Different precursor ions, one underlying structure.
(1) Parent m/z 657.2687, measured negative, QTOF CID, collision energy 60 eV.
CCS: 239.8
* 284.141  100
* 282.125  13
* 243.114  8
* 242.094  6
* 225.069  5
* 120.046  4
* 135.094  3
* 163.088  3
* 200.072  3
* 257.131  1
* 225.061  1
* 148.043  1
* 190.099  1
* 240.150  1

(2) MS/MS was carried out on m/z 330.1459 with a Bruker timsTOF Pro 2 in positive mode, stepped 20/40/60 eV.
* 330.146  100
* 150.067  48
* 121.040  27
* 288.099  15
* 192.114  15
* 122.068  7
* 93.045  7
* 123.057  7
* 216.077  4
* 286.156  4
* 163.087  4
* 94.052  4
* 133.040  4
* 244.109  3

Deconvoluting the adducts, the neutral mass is 329.1380 from 657.2687 as [2M-H]-; 329.1386 from 330.1459 as [M+H]+.
Which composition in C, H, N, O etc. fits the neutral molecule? C17H19N3O4. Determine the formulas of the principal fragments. from the [M+H]+ precursor, 288.099 C14H14N3O4+; 192.114 C10H14N3O+; 150.067 C7H8N3O+; 121.040 C6H5N2O+; 93.045 C5H5N2+. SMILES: CC(C)Nc1ccc(C(=O)N2CCc3occc3C2C(=O)O)cn1.
